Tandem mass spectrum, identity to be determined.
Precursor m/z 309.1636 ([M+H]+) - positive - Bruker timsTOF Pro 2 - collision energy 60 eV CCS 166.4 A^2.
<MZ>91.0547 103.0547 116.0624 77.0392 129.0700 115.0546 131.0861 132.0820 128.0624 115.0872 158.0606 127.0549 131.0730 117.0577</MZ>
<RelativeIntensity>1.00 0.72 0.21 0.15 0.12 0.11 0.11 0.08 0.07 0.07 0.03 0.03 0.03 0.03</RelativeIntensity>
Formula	C16H24N2O2S
Smiles	CC(CS(C)=O)NC(=O)N(C)CC1(c2ccccc2)CC1
